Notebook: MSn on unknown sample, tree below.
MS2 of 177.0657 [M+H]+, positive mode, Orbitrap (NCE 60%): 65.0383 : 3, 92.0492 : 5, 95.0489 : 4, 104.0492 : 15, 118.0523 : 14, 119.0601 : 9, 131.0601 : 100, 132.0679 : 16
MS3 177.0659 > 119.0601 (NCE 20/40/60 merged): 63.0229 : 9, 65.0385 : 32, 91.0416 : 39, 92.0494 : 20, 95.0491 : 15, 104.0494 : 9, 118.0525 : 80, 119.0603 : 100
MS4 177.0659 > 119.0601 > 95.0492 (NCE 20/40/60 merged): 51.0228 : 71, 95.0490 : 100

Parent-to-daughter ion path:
C9H9N2O2+ -(C2H2O2)-> C7H7N2+
1. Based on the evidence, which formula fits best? C9H8N2O2
2. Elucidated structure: O=C(O)Cn1cnc2ccccc21
